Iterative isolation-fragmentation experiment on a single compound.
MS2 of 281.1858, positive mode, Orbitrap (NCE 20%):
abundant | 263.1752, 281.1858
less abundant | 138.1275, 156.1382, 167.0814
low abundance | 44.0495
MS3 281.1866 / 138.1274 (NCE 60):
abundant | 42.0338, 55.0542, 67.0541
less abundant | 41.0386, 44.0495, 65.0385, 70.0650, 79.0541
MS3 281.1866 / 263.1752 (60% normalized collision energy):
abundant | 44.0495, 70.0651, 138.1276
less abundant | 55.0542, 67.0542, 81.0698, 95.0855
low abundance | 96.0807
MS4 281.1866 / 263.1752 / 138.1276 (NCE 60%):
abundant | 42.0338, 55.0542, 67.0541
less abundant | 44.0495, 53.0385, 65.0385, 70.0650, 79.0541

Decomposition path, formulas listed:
C15H25N2O3+, minus C6H9NO3 gives C9H16N+
C15H25N2O3+, minus H2O gives C15H23N2O2+, minus C6H7NO2 gives C9H16N+
Question: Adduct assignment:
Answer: [M+H]+
Question: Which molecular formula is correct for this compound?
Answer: C15H24N2O3
Question: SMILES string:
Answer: C(C)(C)(O)C1CCN(Cc2noc3c2COCC3)CC1
